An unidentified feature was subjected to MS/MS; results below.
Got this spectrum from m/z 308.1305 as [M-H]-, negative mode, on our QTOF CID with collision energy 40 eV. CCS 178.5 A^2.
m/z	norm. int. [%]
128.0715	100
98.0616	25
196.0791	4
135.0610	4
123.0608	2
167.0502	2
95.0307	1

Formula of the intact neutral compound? C16H20FNO4. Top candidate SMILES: C1OCCCC1C(=O)NCC(Cc1cccc(F)c1)C(=O)O.
